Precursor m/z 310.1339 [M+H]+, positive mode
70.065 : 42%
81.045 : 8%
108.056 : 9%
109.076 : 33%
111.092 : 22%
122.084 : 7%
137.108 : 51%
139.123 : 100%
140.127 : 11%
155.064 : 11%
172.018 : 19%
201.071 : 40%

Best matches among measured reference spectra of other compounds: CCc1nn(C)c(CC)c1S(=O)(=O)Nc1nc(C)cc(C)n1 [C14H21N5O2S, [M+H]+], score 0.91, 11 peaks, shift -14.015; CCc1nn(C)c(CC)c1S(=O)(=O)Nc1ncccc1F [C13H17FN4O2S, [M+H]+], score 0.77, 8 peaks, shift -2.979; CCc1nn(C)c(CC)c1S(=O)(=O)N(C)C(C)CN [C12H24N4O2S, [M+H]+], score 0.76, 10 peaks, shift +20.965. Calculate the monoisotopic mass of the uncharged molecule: 309.1259. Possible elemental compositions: C10H20FN5O3S (-1.5 ppm), C13H19N5O2S (+2.2 ppm), C12H24ClN3O2S (-3.7 ppm), C10H21Cl2N7 (+9.9 ppm); 33 CHNOPSFCl formulas within 10 ppm. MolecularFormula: C13H19N5O2S. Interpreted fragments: 201.071 C8H13N2O2S+, 155.064 C7H11N2S+, 139.123 C8H15N2+, 137.108 C8H13N2+, 111.092 C6H11N2+, 109.076 C6H9N2+, 108.056 C5H6N3+, 81.045 C4H5N2+. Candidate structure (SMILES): N(c1nccc(C)n1)S(=O)(=O)c1c(CC)nn(C)c1CC. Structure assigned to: 3,5-diethyl-1-methyl-N-(4-methylpyrimidin-2-yl)-1H-pyrazole-4-sulfonamide. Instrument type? Bruker timsTOF Pro 2. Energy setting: 40 eV. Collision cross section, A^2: 170.6.
